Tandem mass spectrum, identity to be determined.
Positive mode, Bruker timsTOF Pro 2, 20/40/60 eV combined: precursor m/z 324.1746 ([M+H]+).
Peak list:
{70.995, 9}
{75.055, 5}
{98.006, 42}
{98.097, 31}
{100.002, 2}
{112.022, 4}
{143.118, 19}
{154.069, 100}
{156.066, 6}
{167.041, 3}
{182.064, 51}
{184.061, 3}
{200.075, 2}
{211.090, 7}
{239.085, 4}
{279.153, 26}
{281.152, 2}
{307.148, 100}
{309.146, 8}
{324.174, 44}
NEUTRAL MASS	323.1667
PRECURSOR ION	C16H26N3O2S+
FRAGMENTS	307.148 C16H23N2O2S+, 182.064 C9H12NOS+, 154.069 C8H12NS+, 98.097 C6H12N+, 98.006 C4H4NS+
NEUTRAL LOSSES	H3N (ammonia) to 307.148
FORMULA	C16H25N3O2S
RDBE	6
GROUPS	amide; thiazole
SMILES	CC(C)(C)c1nc(CC(=O)N(CC(N)=O)C2CCCC2)cs1
NAME	2-(2-tert-butyl-1,3-thiazol-4-yl)-N-(carbamoylmethyl)-N-cyclopentylacetamide
